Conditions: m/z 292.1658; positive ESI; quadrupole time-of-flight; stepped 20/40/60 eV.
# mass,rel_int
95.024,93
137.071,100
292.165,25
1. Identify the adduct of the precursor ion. [M+H-H2O]+
2. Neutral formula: C15H23N3O4
3. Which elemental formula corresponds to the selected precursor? C15H22N3O3+
4. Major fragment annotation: 137.071 C7H9N2O+; 95.024 C4H3N2O+
5. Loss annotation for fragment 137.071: C8H13NO2
6. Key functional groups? carboxylic acid, amide, pyrazole
7. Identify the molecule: 2-[4-({[1-(propan-2-yl)-1H-pyrazol-3-yl]formamido}methyl)oxan-4-yl]acetic acid
8. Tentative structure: C1COCCC1(CNC(=O)c1ccn(C(C)C)n1)CC(=O)O
